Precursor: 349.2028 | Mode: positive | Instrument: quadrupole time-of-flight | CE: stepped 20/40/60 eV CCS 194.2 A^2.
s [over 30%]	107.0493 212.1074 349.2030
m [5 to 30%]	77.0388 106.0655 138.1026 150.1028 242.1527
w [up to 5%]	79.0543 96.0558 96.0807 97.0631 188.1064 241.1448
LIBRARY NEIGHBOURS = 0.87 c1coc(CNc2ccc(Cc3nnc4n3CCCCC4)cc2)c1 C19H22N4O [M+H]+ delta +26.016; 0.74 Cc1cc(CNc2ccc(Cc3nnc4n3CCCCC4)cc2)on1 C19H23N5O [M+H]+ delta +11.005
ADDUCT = [M+H]+
CANDIDATE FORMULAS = C21H24N4O (+1.5 ppm), C10H26F2N6O5 (+6.5 ppm), C10H24N10O4 (-7.7 ppm); 35 CHNOPSFCl formulas within 10 ppm
FORMULA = C21H24N4O
FRAGMENTS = 212.1074 C14H14NO+; 150.1028 C8H12N3+; 107.0493 C7H7O+; 106.0655 C7H8N+; 77.0388 C6H5+
RDBE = 12
SMILES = Oc1cccc(CNc2ccc(Cc3nnc4n3CCCCC4)cc2)c1
NAME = 3-({[4-({5H,6H,7H,8H,9H-[1,2,4]triazolo[4,3-a]azepin-3-yl}methyl)phenyl]amino}methyl)phenol
